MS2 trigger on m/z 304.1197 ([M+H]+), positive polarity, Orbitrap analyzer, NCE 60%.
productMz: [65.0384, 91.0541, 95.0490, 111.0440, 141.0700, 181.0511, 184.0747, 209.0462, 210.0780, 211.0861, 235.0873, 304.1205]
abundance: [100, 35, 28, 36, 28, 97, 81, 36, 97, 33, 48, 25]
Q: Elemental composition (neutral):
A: C17H13N5O
Q: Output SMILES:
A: Nc1ncnc2n[nH]c(-c3ccc(Oc4ccccc4)cc3)c12
